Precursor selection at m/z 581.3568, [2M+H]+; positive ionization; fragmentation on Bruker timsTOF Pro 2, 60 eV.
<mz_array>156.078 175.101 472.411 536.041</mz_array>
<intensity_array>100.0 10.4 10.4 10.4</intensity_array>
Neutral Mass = 290.1743
Formula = C15H22N4O2
Fragments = 156.078 C6H10N3O2+
Rdbe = 7
Smiles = CNC(=O)NC1CN(C(=O)NCCc2cccc(C)c2)C1
